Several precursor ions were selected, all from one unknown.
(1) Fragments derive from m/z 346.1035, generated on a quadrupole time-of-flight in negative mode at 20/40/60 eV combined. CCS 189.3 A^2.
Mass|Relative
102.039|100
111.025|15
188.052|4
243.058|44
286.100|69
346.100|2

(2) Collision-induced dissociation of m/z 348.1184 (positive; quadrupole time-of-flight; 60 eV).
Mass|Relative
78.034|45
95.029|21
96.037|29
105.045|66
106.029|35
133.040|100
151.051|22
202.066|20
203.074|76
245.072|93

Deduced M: 347.1108 from 346.1035 as [M-H]-; 347.1111 from 348.1184 as [M+H]+.
Suggest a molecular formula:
C17H18FN3O2S
Key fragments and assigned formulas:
from the [M-H]- precursor, 286.100 C15H13FN3O2-; 243.058 C13H8FN2O2-; 188.052 C11H7FNO-; 111.025 C6H4FO-; 102.039 C4H8NS-
Structural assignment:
O=C(NCc1ccc(Oc2ccc(F)cc2)nc1)N1CCSCC1
